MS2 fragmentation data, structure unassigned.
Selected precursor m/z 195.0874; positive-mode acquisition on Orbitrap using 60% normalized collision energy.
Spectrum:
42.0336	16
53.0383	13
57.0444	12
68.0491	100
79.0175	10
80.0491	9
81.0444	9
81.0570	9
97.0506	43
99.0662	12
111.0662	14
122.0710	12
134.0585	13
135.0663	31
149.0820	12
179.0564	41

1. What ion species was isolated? [M+H]+
2. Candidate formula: C8H10N4O2
3. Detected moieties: carboxylic acid, aniline nitrogen
4. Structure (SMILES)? CC1=C(C(=O)O)Cn2ncnc2N1C
